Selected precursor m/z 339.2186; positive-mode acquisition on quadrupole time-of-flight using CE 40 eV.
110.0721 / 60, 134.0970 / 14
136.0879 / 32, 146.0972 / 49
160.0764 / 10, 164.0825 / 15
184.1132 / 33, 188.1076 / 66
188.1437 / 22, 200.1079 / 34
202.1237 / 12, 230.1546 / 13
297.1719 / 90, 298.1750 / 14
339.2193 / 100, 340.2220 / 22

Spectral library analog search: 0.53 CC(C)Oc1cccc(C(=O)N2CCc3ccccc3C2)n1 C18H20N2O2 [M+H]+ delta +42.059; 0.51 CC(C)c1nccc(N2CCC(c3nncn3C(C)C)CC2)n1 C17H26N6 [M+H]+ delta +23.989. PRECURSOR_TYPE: [M+H]+. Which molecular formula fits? C20H26N4O. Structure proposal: Cc1nc2n(n1)CC(C(=O)N1CCCc3cccc(C(C)C)c31)CC2.
